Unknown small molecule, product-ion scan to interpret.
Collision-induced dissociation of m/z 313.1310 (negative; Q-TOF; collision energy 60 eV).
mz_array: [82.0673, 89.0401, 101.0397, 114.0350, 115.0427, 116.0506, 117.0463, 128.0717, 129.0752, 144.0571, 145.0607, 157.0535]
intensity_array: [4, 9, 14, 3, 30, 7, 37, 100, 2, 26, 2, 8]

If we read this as [M-H]-, the neutral should be 313.1310 + 1.0073 = 314.1383 Da.
Mass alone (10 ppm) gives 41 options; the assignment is C16H18N4O3, error +1.2 ppm, RDBE 10.
Fragment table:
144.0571 C8H6N3-, loss of C8H11NO3
128.0717 C6H10NO2-, loss of C10H7N3O
116.0506 C8H6N-, loss of C8H11N3O3
115.0427 C8H5N-, loss of C8H12N3O3
82.0673 C5H8N-, loss of C11H9N3O3
These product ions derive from CC1(C(=O)O)CCCN1C(=O)Cn1cc(-c2ccccc2)nn1, molecular formula C16H18N4O3.
Alternative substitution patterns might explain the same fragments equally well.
